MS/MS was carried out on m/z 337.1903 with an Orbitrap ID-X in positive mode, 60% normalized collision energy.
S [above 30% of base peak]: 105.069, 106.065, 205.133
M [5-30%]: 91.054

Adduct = [M+H]+
Formula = C21H24N2O2
Smiles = Cc1cc(NC(=O)CCc2ccccc2)ccc1N1CCCCC1=O
